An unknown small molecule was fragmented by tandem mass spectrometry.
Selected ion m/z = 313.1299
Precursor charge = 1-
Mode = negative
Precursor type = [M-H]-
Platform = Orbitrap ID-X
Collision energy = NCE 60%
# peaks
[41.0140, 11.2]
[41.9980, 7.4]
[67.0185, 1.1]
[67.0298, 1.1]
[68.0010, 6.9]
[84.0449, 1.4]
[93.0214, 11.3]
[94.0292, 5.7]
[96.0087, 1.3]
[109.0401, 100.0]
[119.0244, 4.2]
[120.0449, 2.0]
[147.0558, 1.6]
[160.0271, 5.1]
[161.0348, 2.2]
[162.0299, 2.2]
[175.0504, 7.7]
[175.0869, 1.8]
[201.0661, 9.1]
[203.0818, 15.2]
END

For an [M-H]- ion, the uncharged species has mass 313.1299 + 1.0073 = 314.1372 Da.
Tolerance 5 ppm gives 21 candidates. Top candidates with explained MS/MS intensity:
C11H19ClN8O +0.5 ppm, 91%
C10H19N8O2P +1.0 ppm, 100%
C16H18N4O3 -2.3 ppm, 100%
C9H15FN10O2 +2.6 ppm, 100%
Equal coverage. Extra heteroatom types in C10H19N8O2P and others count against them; C16H18N4O3 stands (-2.3 ppm, RDBE 10).
Working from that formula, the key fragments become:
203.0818 C11H11N2O2-, loss of C5H6N2O
201.0661 C11H9N2O2-, loss of C5H8N2O
175.0504 C9H7N2O2-, loss of C7H10N2O
109.0401 C5H5N2O-, loss of C11H12N2O2
41.0140 CHN2-, loss of C15H16N2O3
Fragment-to-structure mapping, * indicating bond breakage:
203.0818 *C1CCCCN1C(=O)c1cncc(O)c1
175.0504 *CCCN(*)C(=O)c1cncc(O)c1
109.0401 *c1noc(C2CC2)n1
Structure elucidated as O=C(c1cncc(O)c1)N1CCCCC1c1noc(C2CC2)n1; its formula is C16H18N4O3.
WARNING: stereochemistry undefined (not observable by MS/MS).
